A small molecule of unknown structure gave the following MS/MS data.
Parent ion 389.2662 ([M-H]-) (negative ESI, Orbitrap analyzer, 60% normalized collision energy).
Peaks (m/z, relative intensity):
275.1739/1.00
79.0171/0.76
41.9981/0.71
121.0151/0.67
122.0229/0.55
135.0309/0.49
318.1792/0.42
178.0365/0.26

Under [M-H]-, neutral M equals 389.2662 + 1.0073 = 390.2735 Da.
13 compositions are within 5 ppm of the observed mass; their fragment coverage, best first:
C20H34N6O2 -2.2 ppm, 100%
C20H42N2OS2 -1.0 ppm, 61%
C15H35ClN10 0.0 ppm, 55%
C18H33F3N6 +4.1 ppm, 36%
Highest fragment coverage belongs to C20H34N6O2, which deviates by -2.2 ppm and has RDBE 7.
Peak-by-peak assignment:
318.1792 C15H22N6O2-, loss of C5H11
178.0365 C6H4N5O2-, loss of C14H29N
135.0309 C5H3N4O-, loss of C15H30N2O
41.9981 CNO-, loss of C19H33N5O; cyanate
Fragment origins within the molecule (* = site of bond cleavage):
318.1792 *Oc1nc(N)c2[nH]c(=O)n(CCCCCN3CCCCC3)c2n1
178.0365 *Cn1c(=O)[nH]c2c(N)nc(O*)nc21
Final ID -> CCCC(C)Oc1nc(N)c2[nH]c(=O)n(CCCCCN3CCCCC3)c2n1 | C20H34N6O2
